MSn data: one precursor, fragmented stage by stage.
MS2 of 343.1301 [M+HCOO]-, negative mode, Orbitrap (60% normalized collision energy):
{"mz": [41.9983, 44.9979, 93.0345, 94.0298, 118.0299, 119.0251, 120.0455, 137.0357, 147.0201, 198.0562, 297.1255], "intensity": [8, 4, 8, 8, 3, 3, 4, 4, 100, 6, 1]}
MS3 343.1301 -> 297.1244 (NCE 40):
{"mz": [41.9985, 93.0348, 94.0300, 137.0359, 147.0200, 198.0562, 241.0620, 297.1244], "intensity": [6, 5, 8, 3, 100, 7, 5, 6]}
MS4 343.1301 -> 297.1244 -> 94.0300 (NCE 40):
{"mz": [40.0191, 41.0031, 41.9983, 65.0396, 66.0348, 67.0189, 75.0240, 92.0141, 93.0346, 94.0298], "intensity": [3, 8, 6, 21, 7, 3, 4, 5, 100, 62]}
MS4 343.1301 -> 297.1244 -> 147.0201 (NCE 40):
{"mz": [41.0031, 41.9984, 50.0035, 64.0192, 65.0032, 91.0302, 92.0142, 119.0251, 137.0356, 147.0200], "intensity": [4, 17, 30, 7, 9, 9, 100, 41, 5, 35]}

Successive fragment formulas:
C18H19N2O5- -(CH2O2)-> C17H17N2O3- -(C12H13NO2)-> C5H4NO-
C18H19N2O5- -(CH2O2)-> C17H17N2O3- -(C10H14O)-> C7H3N2O2-
{"formula": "C17H18N2O3", "smiles": "CC1(C)CC(NC(=O)c2cc[nH]c(=O)c2)c2ccccc2O1"}
